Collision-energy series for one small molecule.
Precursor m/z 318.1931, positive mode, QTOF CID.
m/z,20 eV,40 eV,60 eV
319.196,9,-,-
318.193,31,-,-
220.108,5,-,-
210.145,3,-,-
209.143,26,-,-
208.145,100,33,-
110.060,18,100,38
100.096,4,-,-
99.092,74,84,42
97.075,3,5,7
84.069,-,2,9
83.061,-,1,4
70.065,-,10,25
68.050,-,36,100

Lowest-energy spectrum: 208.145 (C11H18N3O+) on top. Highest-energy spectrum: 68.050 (C4H6N+) on top.
ADDUCT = [M+H]+
FRAGMENTS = 208.145 C11H18N3O+; 110.060 C6H8NO+; 99.092 C5H11N2+; 70.065 C4H8N+; 68.050 C4H6N+
FORMULA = C16H23N5O2
SMILES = Cc1noc(C)c1CN1CCN(Cc2nnc(C3CC3)o2)CC1
